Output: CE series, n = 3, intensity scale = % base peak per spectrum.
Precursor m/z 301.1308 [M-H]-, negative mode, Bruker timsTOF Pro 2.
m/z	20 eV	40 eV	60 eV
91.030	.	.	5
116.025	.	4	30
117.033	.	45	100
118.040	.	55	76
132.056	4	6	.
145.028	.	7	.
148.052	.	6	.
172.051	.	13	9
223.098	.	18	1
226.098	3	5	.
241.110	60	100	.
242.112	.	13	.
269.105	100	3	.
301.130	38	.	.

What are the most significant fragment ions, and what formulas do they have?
269.105 C14H13N4O2-, 241.110 C13H13N4O-, 223.098 C13H11N4-, 172.051 C9H6N3O-, 118.040 C6H4N3-, 116.025 C6H2N3-
Which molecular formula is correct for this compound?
C15H18N4O3
Please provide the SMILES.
COC(=O)C1CC(C)CCN1C(=O)c1ccnc2[nH]cnc12
